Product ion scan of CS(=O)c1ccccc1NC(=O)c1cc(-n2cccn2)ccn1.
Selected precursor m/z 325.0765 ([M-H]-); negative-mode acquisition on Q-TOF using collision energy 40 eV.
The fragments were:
**big peaks (>30%)** 122.0072 [C6H4NS-] 160.0518 165.9969 [C7H4NO2S-] 192.0245 310.0534 [C15H10N4O2S-]
**mid-size peaks (5-30%)** 67.0309 [C3H3N2-] 164.0040 238.0462 261.0773 [C15H9N4O-] 265.0565 [C14H9N4S-] 266.0413
**small peaks (<5%)** 309.0466 [C15H9N4O2S-]
CCS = 176.9
